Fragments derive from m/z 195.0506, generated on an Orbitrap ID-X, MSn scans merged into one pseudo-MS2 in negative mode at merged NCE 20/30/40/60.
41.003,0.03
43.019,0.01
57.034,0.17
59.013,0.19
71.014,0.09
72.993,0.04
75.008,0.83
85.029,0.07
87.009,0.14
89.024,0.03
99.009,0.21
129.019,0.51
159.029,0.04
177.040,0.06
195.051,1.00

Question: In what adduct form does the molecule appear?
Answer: [M-H]-
Question: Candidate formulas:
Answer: C7H11ClF2N2 (0.0 ppm), C6H12O7 (-2.2 ppm), C5H7F3N4O (+3.5 ppm), C7H13FO3S (+4.8 ppm)
Question: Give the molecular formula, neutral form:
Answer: C6H12O7
Question: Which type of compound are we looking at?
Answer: Carbohydrates and carbohydrate conjugates
Question: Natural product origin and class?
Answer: Carbohydrates > Saccharides
Question: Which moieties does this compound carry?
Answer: carboxylic acid, alcohol
Question: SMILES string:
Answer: C(=O)(O)C(O)C(O)C(O)C(O)CO
Question: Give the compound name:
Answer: gluconic acid
Question: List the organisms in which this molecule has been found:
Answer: Escherichia coli, Arabidopsis thaliana and 6 more
